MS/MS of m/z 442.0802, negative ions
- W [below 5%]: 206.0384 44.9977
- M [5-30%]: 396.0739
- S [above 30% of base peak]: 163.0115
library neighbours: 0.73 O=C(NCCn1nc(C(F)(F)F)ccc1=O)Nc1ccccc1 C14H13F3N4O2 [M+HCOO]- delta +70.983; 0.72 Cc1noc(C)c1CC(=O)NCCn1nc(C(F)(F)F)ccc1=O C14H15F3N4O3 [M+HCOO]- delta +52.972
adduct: [M+HCOO]-
formula: C16H14F3N5O2S
rdbe: 11
smiles: Cn1nc(-c2cccs2)cc1C(=O)NCCn1nc(C(F)(F)F)ccc1=O
instrument: Orbitrap ID-X
collision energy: NCE 20%
